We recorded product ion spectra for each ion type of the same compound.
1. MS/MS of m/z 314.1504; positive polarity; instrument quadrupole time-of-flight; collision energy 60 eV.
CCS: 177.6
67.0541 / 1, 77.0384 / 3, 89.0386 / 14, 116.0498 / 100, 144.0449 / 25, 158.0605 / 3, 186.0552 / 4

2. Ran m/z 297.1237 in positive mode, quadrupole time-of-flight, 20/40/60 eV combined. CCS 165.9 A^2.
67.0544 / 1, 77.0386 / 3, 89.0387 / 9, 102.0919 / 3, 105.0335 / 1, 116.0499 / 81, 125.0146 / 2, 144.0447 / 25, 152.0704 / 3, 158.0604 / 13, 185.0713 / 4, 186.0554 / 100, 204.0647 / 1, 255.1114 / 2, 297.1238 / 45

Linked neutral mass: 313.1431 from 314.1504 as [M+H]+, 313.1430 from 297.1237 as [M+H-NH3]+
1. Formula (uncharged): C17H19N3O3
2. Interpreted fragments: from the [M+H]+ precursor, 186.0552 C11H8NO2+; 158.0605 C10H8NO+; 144.0449 C9H6NO+; 116.0498 C8H6N+
3. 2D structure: C1C(NC(=O)c2nc(-c3ccccc3)oc2C)CCC1C(N)=O
